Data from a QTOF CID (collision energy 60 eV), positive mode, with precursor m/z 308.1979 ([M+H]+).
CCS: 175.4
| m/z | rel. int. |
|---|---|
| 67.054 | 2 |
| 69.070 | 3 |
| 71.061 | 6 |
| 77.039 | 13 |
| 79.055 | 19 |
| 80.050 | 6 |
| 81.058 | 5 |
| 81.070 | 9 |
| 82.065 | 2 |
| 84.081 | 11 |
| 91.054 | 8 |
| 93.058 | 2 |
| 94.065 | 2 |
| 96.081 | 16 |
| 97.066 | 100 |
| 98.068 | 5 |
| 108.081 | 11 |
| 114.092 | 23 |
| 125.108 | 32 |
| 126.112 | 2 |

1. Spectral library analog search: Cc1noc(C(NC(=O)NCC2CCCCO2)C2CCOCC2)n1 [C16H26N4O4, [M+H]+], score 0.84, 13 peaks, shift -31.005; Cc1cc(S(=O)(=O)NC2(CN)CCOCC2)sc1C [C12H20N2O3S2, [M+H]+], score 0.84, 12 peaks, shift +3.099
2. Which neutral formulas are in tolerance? C9H25N9OS (+1.1 ppm), C16H25N3O3 (+3.4 ppm), C16H25F4N (-5.5 ppm), C11H23F2N7O (-8.4 ppm), C16H28ClF2N (+9.1 ppm); 15 CHNOPSFCl formulas within 10 ppm
3. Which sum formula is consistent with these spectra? C16H25N3O3
4. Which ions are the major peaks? 125.108 C7H13N2+, 114.092 C6H12NO+, 97.066 C6H9O+
5. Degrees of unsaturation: 6
6. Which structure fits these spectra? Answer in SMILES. CC(=O)NC(c1nc(C2CCCCC2)no1)C1CCOCC1
